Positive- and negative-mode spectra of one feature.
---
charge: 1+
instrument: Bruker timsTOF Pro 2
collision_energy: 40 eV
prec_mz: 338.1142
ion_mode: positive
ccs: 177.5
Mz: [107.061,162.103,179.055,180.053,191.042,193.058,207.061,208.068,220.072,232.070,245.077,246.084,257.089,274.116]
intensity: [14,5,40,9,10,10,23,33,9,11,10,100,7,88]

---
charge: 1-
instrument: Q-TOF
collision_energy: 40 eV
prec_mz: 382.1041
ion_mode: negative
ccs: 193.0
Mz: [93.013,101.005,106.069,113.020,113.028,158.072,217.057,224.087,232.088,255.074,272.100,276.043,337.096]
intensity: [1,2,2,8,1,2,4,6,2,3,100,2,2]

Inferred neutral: 337.1069 from 338.1142 as [M+H]+, 337.1059 from 382.1041 as [M+HCOO]-
Top-ranked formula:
C16H17F2N3OS
Major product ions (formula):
from the [M+H]+ precursor, 274.116 C15H14F2N3+, 246.084 C13H10F2N3+, 208.068 C10H8F2N3+, 193.058 C10H7F2N2+, 191.042 C10H5F2N2+
What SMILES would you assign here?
c1(-c2c(F)cccc2F)ccc(NCC2(S(C)=O)CCC2)nn1
Compound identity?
6-(2,6-difluorophenyl)-N-[(1-methanesulfinylcyclobutyl)methyl]pyridazin-3-amine
